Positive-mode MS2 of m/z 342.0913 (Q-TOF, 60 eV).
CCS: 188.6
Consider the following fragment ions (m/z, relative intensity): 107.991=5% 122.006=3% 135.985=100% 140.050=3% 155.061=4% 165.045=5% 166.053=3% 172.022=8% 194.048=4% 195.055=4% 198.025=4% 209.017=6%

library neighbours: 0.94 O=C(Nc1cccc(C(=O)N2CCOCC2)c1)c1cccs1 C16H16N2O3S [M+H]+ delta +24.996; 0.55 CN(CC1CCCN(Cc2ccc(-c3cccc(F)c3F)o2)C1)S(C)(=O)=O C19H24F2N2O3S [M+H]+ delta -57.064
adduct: [M+H]+
formula: C17H15N3O3S
fragments: 209.017 C12H5N2S+; 172.022 C10H6NS+; 135.985 C6H2NOS+
groups: amide; nitrile; benzene ring; morpholine; thiophene
smiles: N#Cc1ccc(C(=O)Nc2cccc(C(=O)N3CCOCC3)c2)s1
